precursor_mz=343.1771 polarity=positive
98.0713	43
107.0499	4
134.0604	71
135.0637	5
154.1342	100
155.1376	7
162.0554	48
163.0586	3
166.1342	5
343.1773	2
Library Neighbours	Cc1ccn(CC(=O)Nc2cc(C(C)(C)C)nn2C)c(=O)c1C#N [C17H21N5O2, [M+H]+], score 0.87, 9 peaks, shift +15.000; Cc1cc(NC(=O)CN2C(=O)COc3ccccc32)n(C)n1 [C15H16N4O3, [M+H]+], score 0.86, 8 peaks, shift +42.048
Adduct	[M+H]+
Neutral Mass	342.1692
Formula	C18H22N4O3
Rdbe	10
Groups	amide; lactam; benzene ring; pyrazole
Smiles	O1CC(=O)N(CC(=O)Nc2cc(C(C)(C)C)nn2C)c2ccccc21
Instrument	Bruker timsTOF Pro 2
Collision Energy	40 eV
Ccs	188.5
